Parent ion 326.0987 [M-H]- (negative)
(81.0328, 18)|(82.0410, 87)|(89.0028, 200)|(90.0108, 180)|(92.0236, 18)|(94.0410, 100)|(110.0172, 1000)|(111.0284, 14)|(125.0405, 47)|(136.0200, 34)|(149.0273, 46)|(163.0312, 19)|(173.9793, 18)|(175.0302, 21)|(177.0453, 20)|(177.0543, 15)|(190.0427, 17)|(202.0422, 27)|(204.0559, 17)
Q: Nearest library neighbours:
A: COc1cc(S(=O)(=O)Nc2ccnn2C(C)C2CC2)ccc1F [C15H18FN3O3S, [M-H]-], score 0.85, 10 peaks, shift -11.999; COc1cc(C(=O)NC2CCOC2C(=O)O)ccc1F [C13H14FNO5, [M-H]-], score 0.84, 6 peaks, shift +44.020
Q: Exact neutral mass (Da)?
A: 327.1053
Q: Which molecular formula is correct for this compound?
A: C14H18FN3O3S
Q: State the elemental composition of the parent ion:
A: C14H17FN3O3S-
Q: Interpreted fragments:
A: 94.0410 C4H4N3-, 89.0028 C6HO-, 82.0410 C3H4N3-
Q: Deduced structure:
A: COc1cc(S(=O)(=O)Nc2ccnn2CC(C)C)ccc1F
Q: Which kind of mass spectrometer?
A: Bruker timsTOF Pro 2
Q: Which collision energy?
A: 60 eV
Q: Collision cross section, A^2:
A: 171.1
